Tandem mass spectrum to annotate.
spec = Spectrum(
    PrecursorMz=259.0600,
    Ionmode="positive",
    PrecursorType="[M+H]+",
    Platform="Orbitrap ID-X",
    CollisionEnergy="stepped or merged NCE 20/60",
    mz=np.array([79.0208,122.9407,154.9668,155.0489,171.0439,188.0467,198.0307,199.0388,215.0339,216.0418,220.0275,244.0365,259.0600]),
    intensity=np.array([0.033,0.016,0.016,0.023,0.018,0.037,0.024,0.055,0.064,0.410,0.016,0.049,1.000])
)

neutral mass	258.0528
formula	C14H10O5
class	Benzopyrans
groups	phenol, methoxy, benzene ring
smiles	c1(O)cc(OC)cc2oc3ccc(O)cc3c(=O)c12
name	Gentisin
